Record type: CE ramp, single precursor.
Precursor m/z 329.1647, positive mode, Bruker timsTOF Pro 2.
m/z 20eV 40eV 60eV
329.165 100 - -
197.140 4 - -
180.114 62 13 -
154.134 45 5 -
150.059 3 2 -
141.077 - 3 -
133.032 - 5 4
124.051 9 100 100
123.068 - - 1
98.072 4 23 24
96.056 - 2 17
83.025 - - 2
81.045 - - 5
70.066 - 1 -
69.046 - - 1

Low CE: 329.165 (C14H25N4O3S+) most intense. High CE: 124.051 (C5H6N3O+) most intense.
ADDUCT: [M+H]+
FRAGMENTS: 180.114 C9H14N3O+; 154.134 C8H16N3+; 124.051 C5H6N3O+; 98.072 C4H8N3+; 96.056 C4H6N3+
FORMULA: C14H24N4O3S
SMILES: CCC(C)n1nc(NC(=O)NC2(C)CCS(=O)(=O)C2)cc1C
